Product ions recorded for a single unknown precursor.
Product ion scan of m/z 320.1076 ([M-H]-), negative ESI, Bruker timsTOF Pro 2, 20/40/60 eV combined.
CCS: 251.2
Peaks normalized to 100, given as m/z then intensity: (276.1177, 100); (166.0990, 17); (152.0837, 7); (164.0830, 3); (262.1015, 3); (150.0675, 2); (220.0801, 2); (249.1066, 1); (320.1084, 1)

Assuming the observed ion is [M-H]-, M is 320.1076 + 1.0073 = 321.1149 Da.
Exam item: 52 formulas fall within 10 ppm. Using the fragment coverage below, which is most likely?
C15H19N3O3S +0.5 ppm, 100%
C10H14F3N7O2 -3.8 ppm, 100%
C12H17F2N3O5 +3.9 ppm, 100%
C11H19N3O8 -7.3 ppm, 100%
Tie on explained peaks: C15H19N3O3S vs C11H19N3O8. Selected C15H19N3O3S at +0.5 ppm, RDBE 8.
Fragment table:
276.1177 C14H18N3OS-, loss of carbon dioxide (CO2)
166.0990 C8H12N3O-, loss of C7H6O2S
164.0830 C8H10N3O-, loss of C7H8O2S
152.0837 C7H10N3O-, loss of C8H8O2S
Interpreted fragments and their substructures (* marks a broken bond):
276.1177 *c1cc(CN2CCCC(c3nc(C)no3)C2)c(C)s1
166.0990 *N1CCCC(c2nc(C)no2)C1
164.0830 *N1CCCC(c2nc(C)no2)C1
152.0837 *c1noc(C2CCCN(*)C2)n1
Best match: 5-methyl-4-{[3-(3-methyl-1,2,4-oxadiazol-5-yl)piperidin-1-yl]methyl}thiophene-2-carboxylic acid (C15H19N3O3S), SMILES s1c(C(=O)O)cc(CN2CCCC(c3nc(C)no3)C2)c1C
